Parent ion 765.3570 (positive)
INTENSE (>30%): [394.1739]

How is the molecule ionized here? [2M+Na]+
What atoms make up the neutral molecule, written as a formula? C20H25N3O4
Main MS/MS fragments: 394.1739 C20H25N3NaO4+
Instrument: Bruker timsTOF Pro 2
Collision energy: 40 eV
Collision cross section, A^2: 257.9
